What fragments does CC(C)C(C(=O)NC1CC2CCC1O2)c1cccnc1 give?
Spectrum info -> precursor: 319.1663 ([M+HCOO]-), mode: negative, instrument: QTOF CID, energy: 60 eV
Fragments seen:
mz:102.037 | intensity:0.08
mz:116.050 | intensity:0.29
mz:118.066 | intensity:1.00
mz:134.098 | intensity:0.21
Collision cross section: 174.8
